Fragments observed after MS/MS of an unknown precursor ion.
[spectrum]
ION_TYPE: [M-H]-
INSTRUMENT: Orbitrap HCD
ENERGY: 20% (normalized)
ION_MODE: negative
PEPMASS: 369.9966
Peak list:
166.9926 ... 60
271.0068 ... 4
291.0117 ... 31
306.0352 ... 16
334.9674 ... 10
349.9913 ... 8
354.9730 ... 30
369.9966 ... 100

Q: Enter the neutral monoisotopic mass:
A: 371.0051
Q: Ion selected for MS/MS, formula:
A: C13H6F6NO3S-
Q: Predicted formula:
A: C13H7F6NO3S
Q: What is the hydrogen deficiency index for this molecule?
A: 8
Q: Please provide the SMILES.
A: COc1ccc(NS(=O)(=O)c2c(F)c(F)c(F)c(F)c2F)cc1F
Q: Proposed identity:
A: Batabulin
